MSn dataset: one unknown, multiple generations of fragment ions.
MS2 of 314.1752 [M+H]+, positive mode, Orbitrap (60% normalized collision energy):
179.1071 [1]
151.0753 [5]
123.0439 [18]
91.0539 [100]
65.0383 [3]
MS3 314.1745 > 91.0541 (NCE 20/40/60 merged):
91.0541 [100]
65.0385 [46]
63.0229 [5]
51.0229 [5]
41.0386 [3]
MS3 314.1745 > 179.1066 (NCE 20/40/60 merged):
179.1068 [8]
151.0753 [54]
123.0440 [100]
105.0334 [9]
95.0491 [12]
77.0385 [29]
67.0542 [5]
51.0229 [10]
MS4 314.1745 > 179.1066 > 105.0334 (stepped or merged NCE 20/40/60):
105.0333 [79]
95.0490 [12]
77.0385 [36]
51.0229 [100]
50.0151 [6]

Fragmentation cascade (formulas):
C19H24NO3+ -(C12H17NO3)-> C7H7+
C19H24NO3+ -(C8H9NO)-> C11H15O2+ -(C4H10O)-> C7H5O+
Question: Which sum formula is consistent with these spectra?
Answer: C19H23NO3
Question: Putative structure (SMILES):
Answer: CCOc1ccc(CC(=O)NCc2ccccc2)cc1OCC
